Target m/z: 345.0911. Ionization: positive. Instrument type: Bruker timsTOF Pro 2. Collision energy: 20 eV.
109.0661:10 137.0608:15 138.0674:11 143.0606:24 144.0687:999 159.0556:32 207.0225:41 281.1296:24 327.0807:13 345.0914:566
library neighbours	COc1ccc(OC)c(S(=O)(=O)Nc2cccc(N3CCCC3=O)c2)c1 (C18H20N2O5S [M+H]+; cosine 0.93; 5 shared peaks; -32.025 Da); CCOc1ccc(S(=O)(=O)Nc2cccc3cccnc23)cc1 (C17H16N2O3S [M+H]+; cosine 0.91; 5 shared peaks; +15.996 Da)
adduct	[M+H]+
candidate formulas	C17H16N2O4S (+2.2 ppm), C22H13FO3 (-3.0 ppm), C14H15ClF2N4O2 (-3.9 ppm), C19H14F2O4 (-6.4 ppm); 102 CHNOPSFCl formulas within 10 ppm
formula	C17H16N2O4S
name	2,5-dimethoxy-N-(quinolin-8-yl)benzene-1-sulfonamide
smiles	COc1ccc(OC)c(S(=O)(=O)Nc2cccc3cccnc23)c1
